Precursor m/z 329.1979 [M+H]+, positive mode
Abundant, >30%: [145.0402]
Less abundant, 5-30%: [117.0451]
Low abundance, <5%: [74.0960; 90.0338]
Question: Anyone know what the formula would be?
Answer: C18H24N4O2
Question: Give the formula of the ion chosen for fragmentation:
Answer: C18H25N4O2+
Question: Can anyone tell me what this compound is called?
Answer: 1-(1H-indazole-4-carbonyl)-N-methyl-N-(propan-2-yl)piperidine-4-carboxamide
Question: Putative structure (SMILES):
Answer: CC(C)N(C)C(=O)C1CCN(C(=O)c2cccc3[nH]ncc23)CC1
Question: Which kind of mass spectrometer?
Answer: Bruker timsTOF Pro 2
Question: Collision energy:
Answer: 40 eV
Question: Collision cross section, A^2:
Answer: 180.7
